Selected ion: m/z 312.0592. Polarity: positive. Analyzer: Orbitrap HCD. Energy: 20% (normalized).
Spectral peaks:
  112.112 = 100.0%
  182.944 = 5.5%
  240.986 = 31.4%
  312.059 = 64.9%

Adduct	[M+H]+
Neutral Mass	311.0521
Formula	C14H18BrNO2
Fragments	240.986 C10H10BrO2+; 182.944 C7H4BrO+; 112.112 C7H14N+
Neutral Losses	C4H9N (pyrrolidine) to 240.986
Rdbe	6
Groups	ester; tertiary amine; benzene ring; pyrrolidine; aryl bromide
Smiles	CC(CN1CCCC1)OC(=O)c1ccc(Br)cc1
Name	1-methyl-2-(1-pyrrolidinyl)ethyl 4-bromobenzoate
